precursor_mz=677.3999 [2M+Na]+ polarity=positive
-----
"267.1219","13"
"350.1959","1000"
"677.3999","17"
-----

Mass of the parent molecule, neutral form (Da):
327.2059
What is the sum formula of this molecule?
C18H25N5O
Candidate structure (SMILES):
CCN(C(=O)c1nnn(C2CCNCC2)c1C)c1cccc(C)c1
Which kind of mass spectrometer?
Bruker timsTOF Pro 2
Which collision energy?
20/40/60 eV combined
CCS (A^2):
274.0
